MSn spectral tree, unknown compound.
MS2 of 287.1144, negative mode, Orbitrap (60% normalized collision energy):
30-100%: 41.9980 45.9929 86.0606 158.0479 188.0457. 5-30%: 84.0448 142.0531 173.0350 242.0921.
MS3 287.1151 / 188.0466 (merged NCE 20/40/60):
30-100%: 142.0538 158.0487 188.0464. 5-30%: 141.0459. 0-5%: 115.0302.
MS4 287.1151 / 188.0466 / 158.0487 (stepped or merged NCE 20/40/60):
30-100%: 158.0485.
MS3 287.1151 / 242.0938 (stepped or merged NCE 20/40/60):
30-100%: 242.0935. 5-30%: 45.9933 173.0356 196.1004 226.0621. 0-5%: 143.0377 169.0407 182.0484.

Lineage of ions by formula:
C14H15N4O3-, minus C5H9NO gives C9H6N3O2-, minus NO gives C9H6N2O-
C14H15N4O3-, minus CH3NO gives C13H12N3O2-
Q: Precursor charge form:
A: [M-H]-
Q: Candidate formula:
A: C14H16N4O3
Q: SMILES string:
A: CC(C)(CNc1ccnc2c([N+](=O)[O-])cccc12)C(N)=O
